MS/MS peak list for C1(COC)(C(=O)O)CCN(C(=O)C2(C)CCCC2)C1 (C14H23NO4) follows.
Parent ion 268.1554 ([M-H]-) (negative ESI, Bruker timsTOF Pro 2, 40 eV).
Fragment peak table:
strong (>30%): 192.1401
medium (5-30%): 126.0926 224.1638
weak (<5%): 80.0510 82.0662
